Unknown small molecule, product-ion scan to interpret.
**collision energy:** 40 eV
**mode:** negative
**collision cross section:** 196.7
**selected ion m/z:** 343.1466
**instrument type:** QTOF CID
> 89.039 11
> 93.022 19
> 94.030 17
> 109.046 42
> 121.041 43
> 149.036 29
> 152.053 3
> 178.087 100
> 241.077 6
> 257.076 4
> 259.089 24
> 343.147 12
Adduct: [M-H]-
Precursor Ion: C19H20FN2O3-
Formula: C19H21FN2O3
Smiles: O=C(NCc1ccnc(OC2CCOCC2)c1)c1ccc(C)c(F)c1
Name: 3-fluoro-4-methyl-N-{[2-(oxan-4-yloxy)pyridin-4-yl]methyl}benzamide
